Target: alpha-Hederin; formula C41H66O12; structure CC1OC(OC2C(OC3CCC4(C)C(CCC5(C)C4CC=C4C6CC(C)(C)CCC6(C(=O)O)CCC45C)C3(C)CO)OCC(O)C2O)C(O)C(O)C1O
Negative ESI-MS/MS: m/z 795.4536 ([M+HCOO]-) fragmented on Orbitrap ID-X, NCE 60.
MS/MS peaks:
M, 5-30%: m/z 73.0291 [C3H5O2-] / 85.0291 [C4H5O2-] / 101.0243 [C4H5O3-] / 423.3261 [C29H43O2-] / 585.3758
S, 30-100%: m/z 59.0134 [C2H3O2-] / 71.0135 [C3H3O2-] / 89.0239 [C3H5O3-] / 471.3471 [C30H47O4-]
